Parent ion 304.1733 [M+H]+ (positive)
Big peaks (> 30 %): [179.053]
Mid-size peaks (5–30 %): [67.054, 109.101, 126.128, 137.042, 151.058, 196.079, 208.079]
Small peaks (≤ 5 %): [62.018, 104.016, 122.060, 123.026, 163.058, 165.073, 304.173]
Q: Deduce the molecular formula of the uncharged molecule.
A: C18H25NOS
Q: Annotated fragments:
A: 179.053 C10H11OS+, 151.058 C9H11S+, 137.042 C8H9S+, 109.101 C8H13+, 67.054 C5H7+
Q: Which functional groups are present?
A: amide; thioether; benzene ring
Q: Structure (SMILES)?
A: Cc1ccc(SCCC(=O)NCCC2=CCCCC2)cc1
Q: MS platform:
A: Orbitrap ID-X
Q: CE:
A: 30% (normalized)
